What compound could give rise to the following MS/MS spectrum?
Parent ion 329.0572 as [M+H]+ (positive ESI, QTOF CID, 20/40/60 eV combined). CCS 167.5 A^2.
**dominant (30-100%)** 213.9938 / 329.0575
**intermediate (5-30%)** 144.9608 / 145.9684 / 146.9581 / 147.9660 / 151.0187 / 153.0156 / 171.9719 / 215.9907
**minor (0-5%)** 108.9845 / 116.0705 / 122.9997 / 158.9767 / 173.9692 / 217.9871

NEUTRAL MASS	328.0494
PRECURSOR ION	C13H15Cl2N4O2+
FORMULA	C13H14Cl2N4O2
SMILES	CC(CO)N(C)C(=O)c1cnnn1-c1cccc(Cl)c1Cl
